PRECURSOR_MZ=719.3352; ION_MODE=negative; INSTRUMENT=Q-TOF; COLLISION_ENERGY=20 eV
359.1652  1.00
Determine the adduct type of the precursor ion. [2M-H]-. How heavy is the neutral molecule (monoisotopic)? 360.1719. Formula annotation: C16H28N2O5S. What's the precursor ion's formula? C32H55N4O10S2-.
